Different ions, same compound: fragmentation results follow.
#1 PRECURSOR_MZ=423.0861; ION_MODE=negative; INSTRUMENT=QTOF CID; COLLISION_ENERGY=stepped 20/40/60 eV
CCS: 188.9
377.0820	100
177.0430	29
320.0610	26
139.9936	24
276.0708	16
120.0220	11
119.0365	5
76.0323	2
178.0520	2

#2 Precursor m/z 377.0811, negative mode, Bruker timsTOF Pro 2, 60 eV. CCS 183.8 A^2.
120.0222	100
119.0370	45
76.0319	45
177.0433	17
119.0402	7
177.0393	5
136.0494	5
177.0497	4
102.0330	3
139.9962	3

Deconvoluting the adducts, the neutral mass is 378.0879 from 423.0861 as [M+HCOO]-, 378.0884 from 377.0811 as [M-H]-.
1. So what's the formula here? C17H18N2O6S
2. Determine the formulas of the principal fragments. from the [M+HCOO]- precursor, 377.0820 C17H17N2O6S-; 320.0610 C15H14NO5S-; 276.0708 C14H14NO3S-; 177.0430 C9H7NO3-; 139.9936 C6H4O2S-
3. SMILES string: O(CC(N)=O)C(=O)c1ccc(S(=O)(=O)N(C)c2ccccc2OC)cc1
4. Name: carbamoylmethyl 4-[(2-methoxyphenyl)(methyl)sulfamoyl]benzoate
